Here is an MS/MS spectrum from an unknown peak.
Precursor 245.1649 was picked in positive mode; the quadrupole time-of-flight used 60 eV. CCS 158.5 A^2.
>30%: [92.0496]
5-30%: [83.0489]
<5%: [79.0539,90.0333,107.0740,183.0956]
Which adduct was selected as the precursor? [M+H-H2O]+
Monoisotopic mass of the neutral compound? 262.1681
Precursor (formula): C15H21N2O+
Fragmentation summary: 107.0740 C7H9N+; 92.0496 C6H6N+; 90.0333 C6H4N+; 83.0489 C5H7O+; 79.0539 C6H7+
m/z 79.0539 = C6H7+
From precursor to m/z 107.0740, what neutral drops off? C8H12NO
Elemental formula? C15H22N2O2
What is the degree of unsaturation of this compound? 6
Q: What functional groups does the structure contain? amide; alcohol; pyridine
Structural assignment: Cc1cccc(C(=O)NCC(O)C2CCCCC2)n1
